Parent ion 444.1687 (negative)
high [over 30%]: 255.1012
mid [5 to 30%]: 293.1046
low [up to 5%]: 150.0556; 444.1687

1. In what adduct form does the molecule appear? [M-H]-
2. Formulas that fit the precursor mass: C15H32ClN5O6S (-0.5 ppm), C20H32Cl2F3NO2 (-0.5 ppm), C23H28ClN3O4 (-1.9 ppm), C24H23N5O4 (+2.2 ppm), C16H24F5N5O4 (+2.5 ppm); 86 CHNOPSFCl formulas within 5 ppm
3. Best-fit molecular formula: C24H23N5O4
4. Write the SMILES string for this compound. COc1ccc(-c2nnc(COc3ccc(NC(=O)c4n[nH]c5c4CCCC5)cc3)o2)cc1
5. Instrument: Orbitrap ID-X
6. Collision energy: NCE 20
